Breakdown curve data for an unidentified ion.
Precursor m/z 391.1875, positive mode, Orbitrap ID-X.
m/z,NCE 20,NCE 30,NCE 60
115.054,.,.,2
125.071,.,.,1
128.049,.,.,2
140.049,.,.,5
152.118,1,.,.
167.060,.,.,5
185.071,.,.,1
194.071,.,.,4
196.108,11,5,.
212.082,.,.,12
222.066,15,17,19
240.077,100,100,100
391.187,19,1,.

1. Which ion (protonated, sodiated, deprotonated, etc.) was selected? [M+H]+
2. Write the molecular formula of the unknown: C21H22N6O2
3. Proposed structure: O=C(c1cnn2c(-c3ccccc3)ccnc12)N1CCC(N2CCNC2=O)CC1
